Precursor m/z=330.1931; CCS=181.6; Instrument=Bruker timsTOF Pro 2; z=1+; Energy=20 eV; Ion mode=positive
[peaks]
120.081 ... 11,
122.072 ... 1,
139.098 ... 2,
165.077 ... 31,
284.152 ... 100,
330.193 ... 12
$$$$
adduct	[M+H]+
neutral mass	329.1852
neutral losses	C2H6O (ethanol) to 284.152
formula	C17H23N5O2
smiles	CCOC(CNC(=O)NC1CCc2ncnn2C1)c1ccccc1
